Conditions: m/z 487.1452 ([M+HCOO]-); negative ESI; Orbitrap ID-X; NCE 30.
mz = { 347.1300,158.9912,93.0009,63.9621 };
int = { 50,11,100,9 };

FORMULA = C22H23FN4O3S
FRAGMENTS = 63.9621 O2S-
SMILES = CCS(=O)(=O)N1CCCc2cc(NC(=O)c3cc(-c4ccc(F)cc4)nn3C)ccc21
